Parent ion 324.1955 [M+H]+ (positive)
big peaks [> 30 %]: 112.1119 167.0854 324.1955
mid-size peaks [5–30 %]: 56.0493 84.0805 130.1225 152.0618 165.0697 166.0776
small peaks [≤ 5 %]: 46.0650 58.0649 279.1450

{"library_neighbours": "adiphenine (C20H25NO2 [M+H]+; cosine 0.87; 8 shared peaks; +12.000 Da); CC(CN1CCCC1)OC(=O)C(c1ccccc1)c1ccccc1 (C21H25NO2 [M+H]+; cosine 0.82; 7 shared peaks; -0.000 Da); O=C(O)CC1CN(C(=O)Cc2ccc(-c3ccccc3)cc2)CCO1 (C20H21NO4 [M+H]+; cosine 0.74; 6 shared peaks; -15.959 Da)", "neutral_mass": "323.1885", "formula": "C21H25NO2", "precursor_ion": "C21H26NO2+", "fragments": "167.0854 C13H11+, 165.0697 C13H9+, 130.1225 C7H16NO+, 112.1119 C7H14N+, 84.0805 C5H10N+", "rdbe": "10", "class": "Benzene and substituted derivatives / Diphenylmethanes", "smiles": "c1cccc(C(C(=O)OC2CCCN(CC)C2)c2ccccc2)c1", "name": "piperidolate", "instrument": "Orbitrap ID-X", "collision_energy": "NCE 20/30/60 merged"}
